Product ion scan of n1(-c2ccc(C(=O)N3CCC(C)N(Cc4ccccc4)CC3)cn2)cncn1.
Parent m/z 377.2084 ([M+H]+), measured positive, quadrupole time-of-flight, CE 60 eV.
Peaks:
peak_list = [(91.055,100),(146.036,11),(173.047,10),(119.025,2)]
Ion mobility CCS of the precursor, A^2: 194.7
